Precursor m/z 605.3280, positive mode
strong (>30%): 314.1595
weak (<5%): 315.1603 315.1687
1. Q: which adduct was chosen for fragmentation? [2M+Na]+
2. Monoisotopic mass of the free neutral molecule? 291.1695
3. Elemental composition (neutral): C14H21N5O2
4. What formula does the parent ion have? C28H42N10NaO4+
5. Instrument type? Bruker timsTOF Pro 2
6. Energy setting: 20 eV
7. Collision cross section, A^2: 230.3
